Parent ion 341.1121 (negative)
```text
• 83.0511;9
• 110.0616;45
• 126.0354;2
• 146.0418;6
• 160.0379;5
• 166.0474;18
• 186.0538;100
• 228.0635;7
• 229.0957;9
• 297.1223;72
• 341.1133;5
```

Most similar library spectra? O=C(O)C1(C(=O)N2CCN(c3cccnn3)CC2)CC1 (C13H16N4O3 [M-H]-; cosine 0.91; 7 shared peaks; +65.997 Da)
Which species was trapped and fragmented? [M-H]-
Molecular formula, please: C16H17F3N2O3
Interpreted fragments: 297.1223 C15H16F3N2O-, 186.0538 C9H7F3N-, 110.0616 C6H8NO-
Structure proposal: O=C(O)C1(C(=O)N2CCN(c3ccc(C(F)(F)F)cc3)CC2)CC1
Instrument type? Bruker timsTOF Pro 2
Which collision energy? 20/40/60 eV combined
CCS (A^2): 181.4
